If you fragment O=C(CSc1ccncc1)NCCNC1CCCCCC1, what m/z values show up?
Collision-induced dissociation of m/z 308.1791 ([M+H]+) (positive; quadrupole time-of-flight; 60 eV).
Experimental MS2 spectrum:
| m/z | rel. int. | ion |
|---|---|---|
| 124.0220 | 100 | C6H6NS+ |
| 85.0530 | 38 | C4H7NO+ |
| 80.0501 | 33 | C5H6N+ |
| 111.0143 | 32 | C5H5NS+ |
| 112.0221 | 17 | C5H6NS+ |
| 78.0348 | 10 | C5H4N+ |
| 97.0109 | 7 |  |
| 151.0329 | 5 | C7H7N2S+ |
| 195.0580 | 3 | C9H11N2OS+ |
| 93.0580 | 3 | C6H7N+ |
| 152.0170 | 2 | C7H6NOS+ |
